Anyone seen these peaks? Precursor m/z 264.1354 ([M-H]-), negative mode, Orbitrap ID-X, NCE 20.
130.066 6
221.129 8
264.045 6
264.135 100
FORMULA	C13H19N3O3
PRECURSOR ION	C13H18N3O3-
FRAGMENTS	221.129 C12H17N2O2-
RDBE	6
SMILES	CCC1CC(C(=O)Nc2c[nH]c(C(N)=O)c2)CCO1
